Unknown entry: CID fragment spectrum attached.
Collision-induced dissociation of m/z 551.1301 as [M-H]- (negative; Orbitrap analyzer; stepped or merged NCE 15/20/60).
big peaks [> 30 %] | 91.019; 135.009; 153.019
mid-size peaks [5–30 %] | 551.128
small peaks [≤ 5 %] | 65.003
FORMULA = C28H23ClF2N4O4
SMILES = Cc1cnc(Cl)nc1-c1ccc(N(Cc2ccc(CNC(=O)C(F)F)cc2)C(=O)c2ccc(O)cc2O)cc1
